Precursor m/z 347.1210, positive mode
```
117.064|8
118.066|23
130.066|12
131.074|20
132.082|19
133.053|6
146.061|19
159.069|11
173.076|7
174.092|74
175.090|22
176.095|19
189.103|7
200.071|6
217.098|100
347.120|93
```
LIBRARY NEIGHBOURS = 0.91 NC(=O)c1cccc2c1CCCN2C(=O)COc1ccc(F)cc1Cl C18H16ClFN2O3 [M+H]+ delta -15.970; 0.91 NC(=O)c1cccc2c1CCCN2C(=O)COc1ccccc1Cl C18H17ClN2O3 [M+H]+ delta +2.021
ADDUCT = [M+H]+
CANDIDATE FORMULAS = C13H20ClFN6S (-1.6 ppm), C11H23ClN2O8 (-1.6 ppm), C18H16F2N2O3 (+2.4 ppm), C8H20F2N8OS2 (-9.3 ppm); 87 CHNOPSFCl formulas within 10 ppm
FORMULA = C18H16F2N2O3
PRECURSOR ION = C18H17F2N2O3+
SMILES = NC(=O)c1cccc2c1CCCN2C(=O)COc1ccc(F)cc1F
NAME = 1-[2-(2,4-difluorophenoxy)acetyl]-1,2,3,4-tetrahydroquinoline-5-carboxamide
INSTRUMENT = Bruker timsTOF Pro 2
COLLISION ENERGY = 20/40/60 eV combined
CCS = 180.1
